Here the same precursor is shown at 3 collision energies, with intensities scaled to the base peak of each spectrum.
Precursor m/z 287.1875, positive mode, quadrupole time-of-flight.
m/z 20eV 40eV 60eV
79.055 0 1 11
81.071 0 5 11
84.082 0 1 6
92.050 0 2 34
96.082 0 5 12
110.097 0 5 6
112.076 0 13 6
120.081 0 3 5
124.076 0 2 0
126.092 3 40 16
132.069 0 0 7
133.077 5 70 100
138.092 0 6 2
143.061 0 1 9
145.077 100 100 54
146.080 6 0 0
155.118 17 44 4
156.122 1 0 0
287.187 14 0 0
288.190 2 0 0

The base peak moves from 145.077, C9H9N2+, at the lowest energy to 133.077, C8H9N2+, at the highest.
What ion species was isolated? [M+H]+. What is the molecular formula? C16H22N4O. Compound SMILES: Cc1cccn2c(CN3CCCC(CC(N)=O)C3)cnc12.
